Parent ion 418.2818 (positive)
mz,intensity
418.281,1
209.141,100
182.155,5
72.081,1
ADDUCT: [M+H]+
CANDIDATE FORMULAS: C22H35N5O3 (+1.3 ppm), C20H34F3N5O (+7.1 ppm), C14H36FN7O6 (+8.2 ppm); 30 CHNOPSFCl formulas within 10 ppm
FORMULA: C22H35N5O3
FRAGMENTS: 209.141 C10H17N4O+; 182.155 C11H20NO+
GROUPS: amide, piperidine, pyrazole
SMILES: CC(C)C(NC(=O)C1CCCCC1)C(=O)N1CCC(NC(=O)c2cnn(C)c2)CC1
NAME: N-{1-[2-(cyclohexylformamido)-3-methylbutanoyl]piperidin-4-yl}-1-methyl-1H-pyrazole-4-carboxamide
INSTRUMENT: Bruker timsTOF Pro 2
COLLISION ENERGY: 20 eV
CCS: 206.2
